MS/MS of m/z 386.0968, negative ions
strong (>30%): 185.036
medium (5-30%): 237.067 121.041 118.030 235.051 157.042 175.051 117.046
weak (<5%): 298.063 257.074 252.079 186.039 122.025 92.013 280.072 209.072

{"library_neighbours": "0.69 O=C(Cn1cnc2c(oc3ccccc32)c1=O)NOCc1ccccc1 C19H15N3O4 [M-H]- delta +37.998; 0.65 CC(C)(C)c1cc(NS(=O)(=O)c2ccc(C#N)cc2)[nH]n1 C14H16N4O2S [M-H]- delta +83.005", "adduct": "[M+HCOO]-", "formula": "C15H14F3N3O3", "fragments": "237.067 C14H9N2O2-, 185.036 C10H5N2O2-, 121.041 C6H5N2O-", "smiles": "N#Cc1ccccc1OCC(=O)N1CC(C(N)=O)C(C(F)(F)F)C1", "instrument": "Bruker timsTOF Pro 2", "collision_energy": "40 eV", "ccs": "180.6"}
